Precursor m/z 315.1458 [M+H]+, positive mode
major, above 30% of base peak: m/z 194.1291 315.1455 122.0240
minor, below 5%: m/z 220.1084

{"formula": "C16H18N4O3", "fragments": "194.1291 C10H16N3O+, 122.0240 C6H4NO2+", "smiles": "Cc1noc(C23CCCC2CN(C(=O)c2ccc(O)nc2)C3)n1", "instrument": "Bruker timsTOF Pro 2", "collision_energy": "20 eV", "ccs": "171.0"}
